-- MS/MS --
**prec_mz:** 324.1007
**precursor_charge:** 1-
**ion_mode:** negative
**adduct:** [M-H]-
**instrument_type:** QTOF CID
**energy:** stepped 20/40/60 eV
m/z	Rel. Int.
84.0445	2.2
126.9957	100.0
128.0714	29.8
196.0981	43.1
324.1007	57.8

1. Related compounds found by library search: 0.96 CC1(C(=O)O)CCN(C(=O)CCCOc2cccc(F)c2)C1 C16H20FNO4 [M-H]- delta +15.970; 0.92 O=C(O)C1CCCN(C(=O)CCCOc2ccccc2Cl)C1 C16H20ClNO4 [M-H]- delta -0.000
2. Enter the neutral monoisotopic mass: 325.1081
3. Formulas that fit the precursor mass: C16H20ClNO4 (-0.3 ppm), C13H22F2NO2PS (+0.9 ppm), C12H16ClN7O2 (+7.9 ppm); 56 CHNOPSFCl formulas within 10 ppm
4. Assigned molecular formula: C16H20ClNO4
5. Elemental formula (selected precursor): C16H19ClNO4-
6. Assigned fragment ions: 196.0981 C10H14NO3-, 128.0714 C6H10NO2-, 126.9957 C6H4ClO-
7. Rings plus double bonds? 7
8. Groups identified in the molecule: carboxylic acid, amide, benzene ring, pyrrolidine, aryl chloride
9. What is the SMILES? CC1(C(=O)O)CCN(C(=O)CCCOc2ccccc2Cl)C1
10. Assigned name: 1-[4-(2-chlorophenoxy)butanoyl]-3-methylpyrrolidine-3-carboxylic acid
